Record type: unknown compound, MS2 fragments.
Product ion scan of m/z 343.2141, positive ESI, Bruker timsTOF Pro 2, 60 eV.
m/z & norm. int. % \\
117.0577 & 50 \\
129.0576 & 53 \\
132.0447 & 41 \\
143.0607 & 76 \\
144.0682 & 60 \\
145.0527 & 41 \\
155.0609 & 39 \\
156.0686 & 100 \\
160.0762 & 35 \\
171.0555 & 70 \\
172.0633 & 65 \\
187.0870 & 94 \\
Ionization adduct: [M+H]+
Precursor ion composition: C19H27N4O2+
Which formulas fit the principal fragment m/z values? 187.0870 C11H11N2O+; 172.0633 C10H8N2O+; 171.0555 C10H7N2O+; 156.0686 C10H8N2+; 155.0609 C10H7N2+; 145.0527 C7H5N4+; 144.0682 C9H8N2+; 143.0607 C9H7N2+
Lost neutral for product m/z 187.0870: C8H16N2O
Top-ranked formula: C19H26N4O2
SMILES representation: COc1ccc(-n2ccc(CNC(=O)N3CCCCCCC3)n2)cc1
